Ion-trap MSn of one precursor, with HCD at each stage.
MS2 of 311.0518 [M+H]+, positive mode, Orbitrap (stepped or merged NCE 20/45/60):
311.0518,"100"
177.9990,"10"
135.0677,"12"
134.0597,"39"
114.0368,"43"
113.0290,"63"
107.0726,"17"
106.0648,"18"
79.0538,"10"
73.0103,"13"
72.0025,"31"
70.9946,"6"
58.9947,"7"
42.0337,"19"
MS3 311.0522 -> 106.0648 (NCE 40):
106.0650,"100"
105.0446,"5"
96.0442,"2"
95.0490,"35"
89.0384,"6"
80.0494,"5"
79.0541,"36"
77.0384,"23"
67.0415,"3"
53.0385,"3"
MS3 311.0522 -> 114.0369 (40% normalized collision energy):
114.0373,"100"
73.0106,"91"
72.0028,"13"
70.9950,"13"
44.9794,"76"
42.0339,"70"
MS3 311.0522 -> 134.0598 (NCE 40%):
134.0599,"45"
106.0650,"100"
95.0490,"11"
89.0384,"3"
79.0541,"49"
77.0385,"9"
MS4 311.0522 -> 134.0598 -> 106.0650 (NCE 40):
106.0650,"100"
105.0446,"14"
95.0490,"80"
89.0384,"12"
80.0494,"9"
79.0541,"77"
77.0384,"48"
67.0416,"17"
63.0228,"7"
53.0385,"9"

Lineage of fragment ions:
C13H15N2O3S2+ -(C6H7NO3S2)-> C7H8N+
C13H15N2O3S2+ -(C8H7NO3S)-> C5H8NS+
C13H15N2O3S2+ -(C5H7NO2S2)-> C8H8NO+ -(CO)-> C7H8N+
1. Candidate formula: C13H14N2O3S2
2. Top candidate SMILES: Cc1nc(C)c(S(=O)(=O)Nc2ccc3c(c2)COC3)s1
